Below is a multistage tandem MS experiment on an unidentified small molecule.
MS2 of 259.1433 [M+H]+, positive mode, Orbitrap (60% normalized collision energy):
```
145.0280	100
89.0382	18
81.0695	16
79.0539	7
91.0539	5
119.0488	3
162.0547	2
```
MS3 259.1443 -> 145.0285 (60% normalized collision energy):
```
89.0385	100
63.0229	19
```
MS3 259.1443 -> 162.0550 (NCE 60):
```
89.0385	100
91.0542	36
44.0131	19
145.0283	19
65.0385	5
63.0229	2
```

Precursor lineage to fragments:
C15H19N2O2+ -(C6H14N2)-> C9H5O2+
C15H19N2O2+ -(C6H11N)-> C9H8NO2+
Neutral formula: C15H18N2O2. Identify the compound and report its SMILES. c12ccccc1oc(C(=O)NC1CCCC1CN)c2.
